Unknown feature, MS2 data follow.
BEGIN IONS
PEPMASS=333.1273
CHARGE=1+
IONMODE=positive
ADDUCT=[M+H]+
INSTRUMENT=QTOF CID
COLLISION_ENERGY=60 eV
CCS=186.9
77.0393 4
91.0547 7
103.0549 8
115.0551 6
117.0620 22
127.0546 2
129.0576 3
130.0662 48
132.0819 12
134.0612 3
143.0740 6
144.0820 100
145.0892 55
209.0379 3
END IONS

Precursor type [M+H]+; M(neutral) = 333.1273 - 1.0073 = 332.1200 Da.
Accurate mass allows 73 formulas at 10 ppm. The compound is C17H20N2O3S (+1.7 ppm, 9 rings plus double bonds).
Fragment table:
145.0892 C10H11N+, loss of C7H10NO3S
144.0820 C10H10N+, loss of C7H11NO3S
132.0819 C9H10N+, loss of C8H11NO3S
130.0662 C9H8N+, loss of C8H13NO3S
103.0549 C8H7+, loss of C9H14N2O3S
Fragment-to-structure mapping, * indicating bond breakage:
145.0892 *CCN1CCc2cc(*)ccc21
144.0820 *CCN1CCc2cc(*)ccc21
132.0819 *CN1CCc2cc(*)ccc21
130.0662 *CN1CCc2cc(*)ccc21
Pretty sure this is Cc1cccc(OCCN2CCc3cc(S(N)(=O)=O)ccc32)c1 - formula checks out as C17H20N2O3S.
